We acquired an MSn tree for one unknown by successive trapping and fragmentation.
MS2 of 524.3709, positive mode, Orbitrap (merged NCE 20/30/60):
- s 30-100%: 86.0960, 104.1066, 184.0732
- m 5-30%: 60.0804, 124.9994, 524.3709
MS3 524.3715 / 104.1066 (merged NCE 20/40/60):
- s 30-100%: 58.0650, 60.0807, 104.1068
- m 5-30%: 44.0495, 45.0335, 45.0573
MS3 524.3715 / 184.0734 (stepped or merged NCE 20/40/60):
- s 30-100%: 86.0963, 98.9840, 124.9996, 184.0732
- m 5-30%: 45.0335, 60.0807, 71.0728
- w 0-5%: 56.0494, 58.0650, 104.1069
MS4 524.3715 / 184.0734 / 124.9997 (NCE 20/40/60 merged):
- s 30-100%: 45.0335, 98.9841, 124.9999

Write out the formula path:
C26H55NO7P+, minus C21H41O6P gives C5H14NO+
C26H55NO7P+, minus C21H40O3 gives C5H15NO4P+, minus C3H9N gives C2H6O4P+
What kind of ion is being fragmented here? [M]+. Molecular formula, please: C26H55NO7P+. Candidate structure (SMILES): CCCCCCCCCCCCCCCCCC(=O)OCC(O)COP(=O)(O)OCC[N+](C)(C)C.
